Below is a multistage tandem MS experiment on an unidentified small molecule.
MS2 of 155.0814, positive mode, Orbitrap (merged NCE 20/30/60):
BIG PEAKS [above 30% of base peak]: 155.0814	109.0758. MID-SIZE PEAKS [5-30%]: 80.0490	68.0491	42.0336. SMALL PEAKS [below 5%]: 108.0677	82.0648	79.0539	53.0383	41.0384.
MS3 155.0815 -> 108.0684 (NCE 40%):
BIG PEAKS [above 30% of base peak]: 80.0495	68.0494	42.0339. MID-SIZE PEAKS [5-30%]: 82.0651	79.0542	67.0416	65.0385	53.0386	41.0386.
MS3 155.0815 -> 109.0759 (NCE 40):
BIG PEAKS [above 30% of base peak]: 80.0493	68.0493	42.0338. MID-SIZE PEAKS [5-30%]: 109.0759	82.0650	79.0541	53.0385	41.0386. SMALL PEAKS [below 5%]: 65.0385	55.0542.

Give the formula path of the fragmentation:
C7H11N2O2+ -(CH3O2)-> C6H8N2+
C7H11N2O2+ -(CH2O2)-> C6H9N2+
Identify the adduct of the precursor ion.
[M+H]+
Composition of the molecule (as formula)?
C7H10N2O2
Give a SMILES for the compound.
Cc1cc(C)n(CC(=O)O)n1
